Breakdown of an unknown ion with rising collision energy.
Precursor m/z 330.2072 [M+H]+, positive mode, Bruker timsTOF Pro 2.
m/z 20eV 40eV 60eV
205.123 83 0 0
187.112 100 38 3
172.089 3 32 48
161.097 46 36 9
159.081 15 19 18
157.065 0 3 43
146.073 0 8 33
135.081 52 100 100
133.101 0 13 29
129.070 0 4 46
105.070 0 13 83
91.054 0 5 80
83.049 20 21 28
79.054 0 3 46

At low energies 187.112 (C13H15O+) dominates the spectrum; 135.081 (C9H11O+) does so at high energies.
{"fragments": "205.123 C13H17O2+; 187.112 C13H15O+; 172.089 C12H12O+; 161.097 C11H13O+; 159.081 C11H11O+; 157.065 C11H9O+; 146.073 C10H10O+; 135.081 C9H11O+", "formula": "C20H27NO3", "smiles": "Cc1ccc(CNC(=O)CC2C=CCC2)c(OCC2CCOC2)c1"}
